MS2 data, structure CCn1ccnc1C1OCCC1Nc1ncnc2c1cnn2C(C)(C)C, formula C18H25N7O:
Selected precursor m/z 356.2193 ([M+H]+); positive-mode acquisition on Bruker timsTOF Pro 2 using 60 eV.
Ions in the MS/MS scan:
{"productMz": [95.024, 97.077, 119.061, 123.056, 137.072, 147.092, 165.103, 186.078],
 "RelativeIntensity": [28, 49, 38, 100, 29, 34, 88, 35],
 "annotation": ["C4H3N2O+", "C5H9N2+", "C7H7N2+", "C6H7N2O+", "C7H9N2O+", "C9H11N2+", "C9H13N2O+", "C9H8N5+"]}
Ion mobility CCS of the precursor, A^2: 191.2
